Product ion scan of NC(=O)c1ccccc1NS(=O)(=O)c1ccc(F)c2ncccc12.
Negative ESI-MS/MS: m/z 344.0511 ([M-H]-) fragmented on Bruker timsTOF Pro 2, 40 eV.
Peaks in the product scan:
strong (>30%): 235.069 237.084 301.046 [C15H10FN2O2S-] 344.053 [C16H11FN3O3S-] 326.042 [C16H9FN3O2S-] 162.037
medium (5-30%): 146.041 [C9H5FN-] 92.052 117.046 [C7H5N2-] 135.056 [C7H7N2O-] 262.079 210.003 [C9H5FNO2S-] 91.043 [C6H5N-] 132.032
